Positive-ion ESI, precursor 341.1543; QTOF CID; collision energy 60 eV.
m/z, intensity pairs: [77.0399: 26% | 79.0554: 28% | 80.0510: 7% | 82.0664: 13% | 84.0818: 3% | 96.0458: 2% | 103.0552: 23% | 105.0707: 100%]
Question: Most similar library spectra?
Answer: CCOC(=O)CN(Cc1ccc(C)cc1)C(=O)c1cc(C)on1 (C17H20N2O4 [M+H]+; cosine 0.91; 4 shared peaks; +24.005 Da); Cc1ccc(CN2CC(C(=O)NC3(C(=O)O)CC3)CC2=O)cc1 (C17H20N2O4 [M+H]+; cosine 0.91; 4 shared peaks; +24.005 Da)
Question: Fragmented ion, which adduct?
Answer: [M+H]+
Question: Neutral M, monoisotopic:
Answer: 340.1457
Question: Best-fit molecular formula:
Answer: C16H24N2O4S
Question: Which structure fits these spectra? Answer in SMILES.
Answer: Cc1ccc(S(=O)(=O)N2CC(C(=O)O)CC(N(C)C)C2)cc1C
